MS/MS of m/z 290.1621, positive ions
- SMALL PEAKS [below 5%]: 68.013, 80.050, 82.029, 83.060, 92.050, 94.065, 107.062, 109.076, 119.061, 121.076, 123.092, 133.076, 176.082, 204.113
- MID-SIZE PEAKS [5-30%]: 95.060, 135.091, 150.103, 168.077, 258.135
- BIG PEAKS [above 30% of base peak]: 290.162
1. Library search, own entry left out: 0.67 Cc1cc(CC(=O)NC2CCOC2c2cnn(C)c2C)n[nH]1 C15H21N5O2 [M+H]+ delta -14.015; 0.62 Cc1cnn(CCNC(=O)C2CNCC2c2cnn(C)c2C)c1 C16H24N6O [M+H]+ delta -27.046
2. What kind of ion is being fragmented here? [M+H]+
3. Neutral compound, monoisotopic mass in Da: 289.1539
4. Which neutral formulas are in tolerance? C12H24N3O3P (-2.4 ppm), C14H19N5O2 (+3.3 ppm), C11H23ClF3N3 (+5.4 ppm), C9H20ClN9 (+6.2 ppm), C9H17F2N9 (-9.2 ppm); 13 CHNOPSFCl formulas within 10 ppm
5. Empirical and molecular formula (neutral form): C14H19N5O2
6. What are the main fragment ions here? 168.077 C7H10N3O2+; 150.103 C8H12N3+; 95.060 C5H7N2+
7. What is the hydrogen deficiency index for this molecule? 8
8. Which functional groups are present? methoxy; pyrrolidine; pyrazole; pyrimidine
9. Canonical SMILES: COCc1nc(O)cc(N2CCC(c3cnn(C)c3)C2)n1
10. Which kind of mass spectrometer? Bruker timsTOF Pro 2
11. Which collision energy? stepped 20/40/60 eV
12. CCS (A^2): 173.4
